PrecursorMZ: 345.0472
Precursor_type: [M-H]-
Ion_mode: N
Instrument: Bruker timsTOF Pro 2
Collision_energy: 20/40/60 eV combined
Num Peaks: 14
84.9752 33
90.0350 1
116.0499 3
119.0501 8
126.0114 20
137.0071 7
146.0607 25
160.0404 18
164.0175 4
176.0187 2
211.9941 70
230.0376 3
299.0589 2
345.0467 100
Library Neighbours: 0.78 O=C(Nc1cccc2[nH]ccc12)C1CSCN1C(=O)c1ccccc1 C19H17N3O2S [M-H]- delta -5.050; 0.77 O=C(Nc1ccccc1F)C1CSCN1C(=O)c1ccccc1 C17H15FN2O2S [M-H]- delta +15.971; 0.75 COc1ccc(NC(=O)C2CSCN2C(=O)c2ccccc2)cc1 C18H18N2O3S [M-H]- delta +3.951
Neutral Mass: 346.0543
Candidate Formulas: C17H15ClN2O2S (+0.6 ppm), C21H12FO2P (-4.1 ppm), C8H16Cl2N6O5 (-4.2 ppm), C19H16Cl2O2 (+5.0 ppm), C15H14ClF3N2S (+7.6 ppm); 123 CHNOPSFCl formulas within 10 ppm
Formula: C17H15ClN2O2S
Fragments: 211.9941 C9H7ClNOS-, 146.0607 C9H8NO-, 84.9752 C3HOS-
Groups: amide; thioether; benzene ring; aryl chloride
Smiles: O=C(Nc1ccccc1Cl)C1CSCN1C(=O)c1ccccc1
Name: 3-benzoyl-N-(2-chlorophenyl)-1,3-thiazolidine-4-carboxamide
